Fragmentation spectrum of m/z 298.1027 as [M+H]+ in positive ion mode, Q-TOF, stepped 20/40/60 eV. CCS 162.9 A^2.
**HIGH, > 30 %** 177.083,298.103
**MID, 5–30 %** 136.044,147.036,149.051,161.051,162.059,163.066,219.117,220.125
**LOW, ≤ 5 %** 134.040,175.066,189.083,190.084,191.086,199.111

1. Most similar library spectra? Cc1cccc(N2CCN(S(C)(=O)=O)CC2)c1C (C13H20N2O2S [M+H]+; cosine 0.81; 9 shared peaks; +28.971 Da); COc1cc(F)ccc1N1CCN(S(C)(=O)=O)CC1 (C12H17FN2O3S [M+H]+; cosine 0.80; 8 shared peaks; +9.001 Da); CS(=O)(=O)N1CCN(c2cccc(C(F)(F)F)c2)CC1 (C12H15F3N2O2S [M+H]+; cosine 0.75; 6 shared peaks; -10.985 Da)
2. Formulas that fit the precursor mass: C8H11F4N7O (-2.3 ppm), C13H16FN3O2S (+2.3 ppm), C13H19N3OS2 (-5.2 ppm); 34 CHNOPSFCl formulas within 10 ppm
3. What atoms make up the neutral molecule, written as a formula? C13H16FN3O2S
4. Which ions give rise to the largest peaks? 177.083 C10H10FN2+; 163.066 C9H8FN2+; 162.059 C6H12NO2S+; 149.051 C8H6FN2+; 147.036 C8H4FN2+
5. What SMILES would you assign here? CS(=O)(=O)N1CCCN(c2ccc(C#N)cc2F)CC1
